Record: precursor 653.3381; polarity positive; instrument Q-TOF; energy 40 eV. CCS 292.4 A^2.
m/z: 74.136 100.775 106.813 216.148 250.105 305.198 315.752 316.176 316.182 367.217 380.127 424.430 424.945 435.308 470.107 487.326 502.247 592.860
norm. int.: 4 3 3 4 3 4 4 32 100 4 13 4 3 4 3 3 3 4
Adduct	[2M+Na]+
Neutral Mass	315.1747
Precursor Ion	C36H44F2N6NaO2+
Fragments	216.148 C11H19N3Na+
Formula	C18H22FN3O
Rdbe	9
Groups	amide; benzene ring; pyrrolidine; pyrazole; aryl fluoride
Smiles	C1CCN(C(=O)c2cc(CC)n[nH]2)C1(C)Cc1cccc(F)c1
